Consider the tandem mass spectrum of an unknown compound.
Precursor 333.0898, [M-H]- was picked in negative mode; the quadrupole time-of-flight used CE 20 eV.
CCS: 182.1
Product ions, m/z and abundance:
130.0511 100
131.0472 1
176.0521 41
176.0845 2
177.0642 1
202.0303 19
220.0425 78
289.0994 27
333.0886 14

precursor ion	C16H14FN2O5-
fragments	289.0994 C15H14FN2O3-; 176.0521 C10H7FNO-; 130.0511 C5H8NO3-
formula	C16H15FN2O5
rdbe	10
smiles	O=C(O)C1COCCN1C(=O)Cc1coc(-c2ccc(F)cc2)n1
name	4-{2-[2-(4-fluorophenyl)-1,3-oxazol-4-yl]acetyl}morpholine-3-carboxylic acid
